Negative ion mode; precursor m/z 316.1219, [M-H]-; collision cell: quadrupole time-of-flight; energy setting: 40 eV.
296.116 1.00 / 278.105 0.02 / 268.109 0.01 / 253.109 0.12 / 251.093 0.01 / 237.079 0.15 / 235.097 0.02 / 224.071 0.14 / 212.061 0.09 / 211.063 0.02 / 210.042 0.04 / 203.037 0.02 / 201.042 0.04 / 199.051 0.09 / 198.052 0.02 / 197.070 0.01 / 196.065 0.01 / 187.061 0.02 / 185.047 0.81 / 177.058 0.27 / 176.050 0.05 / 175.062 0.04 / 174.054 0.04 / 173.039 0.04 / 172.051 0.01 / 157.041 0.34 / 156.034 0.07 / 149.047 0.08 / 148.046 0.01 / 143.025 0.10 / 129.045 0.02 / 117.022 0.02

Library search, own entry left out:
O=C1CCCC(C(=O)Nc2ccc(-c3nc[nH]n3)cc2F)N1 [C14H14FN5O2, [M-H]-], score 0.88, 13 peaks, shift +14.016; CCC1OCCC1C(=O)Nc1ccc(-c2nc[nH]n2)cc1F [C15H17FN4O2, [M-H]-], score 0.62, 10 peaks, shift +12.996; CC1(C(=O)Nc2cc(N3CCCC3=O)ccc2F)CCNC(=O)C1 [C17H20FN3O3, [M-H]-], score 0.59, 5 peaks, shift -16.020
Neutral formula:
C15H16FN5O2
Q: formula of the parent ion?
C15H15FN5O2-
Count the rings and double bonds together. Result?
10
Q: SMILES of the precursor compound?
O=C1CCCCC(C(=O)Nc2ccc(-c3nc[nH]n3)cc2F)N1
